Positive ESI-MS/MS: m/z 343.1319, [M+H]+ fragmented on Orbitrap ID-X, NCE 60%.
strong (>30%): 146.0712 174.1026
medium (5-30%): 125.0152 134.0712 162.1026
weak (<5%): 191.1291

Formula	C18H19ClN4O
Fragments	174.1026 C10H12N3+, 162.1026 C9H12N3+, 146.0712 C8H8N3+
Groups	amide; benzene ring; pyridine; imidazole; aryl chloride
Smiles	CCn1c(CCNC(=O)Cc2ccc(Cl)cc2)nc2cccnc21
Name	2-(4-CHLOROPHENYL)-N-(2-{3-ETHYL-3H-IMIDAZO[4,5-B]PYRIDIN-2-YL}ETHYL)ACETAMIDE
